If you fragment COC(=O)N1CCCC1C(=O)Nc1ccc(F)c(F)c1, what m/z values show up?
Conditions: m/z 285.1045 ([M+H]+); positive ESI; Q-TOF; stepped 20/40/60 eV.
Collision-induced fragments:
idx | mass/charge | intensity
:-: | :-: | :-:
1 | 70.0660 | 23
2 | 82.0659 | 80
3 | 84.0815 | 68
4 | 128.0708 | 999
